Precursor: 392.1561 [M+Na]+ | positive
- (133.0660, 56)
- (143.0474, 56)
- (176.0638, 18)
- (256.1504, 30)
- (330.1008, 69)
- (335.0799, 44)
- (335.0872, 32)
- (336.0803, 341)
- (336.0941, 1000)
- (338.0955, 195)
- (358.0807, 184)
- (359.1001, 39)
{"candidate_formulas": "C13H25F6N3S (-1.2 ppm), C18H22F3N3O2 (+1.3 ppm), C16H30ClFNO3P (+8.9 ppm); 66 CHNOPSFCl formulas within 10 ppm", "formula": "C18H22F3N3O2", "fragments": "359.1001 C17H15F3N2NaO2+, 336.0941 C14H14F3N3NaO2+", "smiles": "Cc1ccc(CNC(=O)c2cnn(CC(F)(F)F)c2)c(OC(C)(C)C)c1", "name": "N-{[2-(tert-butoxy)-4-methylphenyl]methyl}-1-(2,2,2-trifluoroethyl)-1H-pyrazole-4-carboxamide", "instrument": "Bruker timsTOF Pro 2", "collision_energy": "40 eV", "ccs": "197.4"}
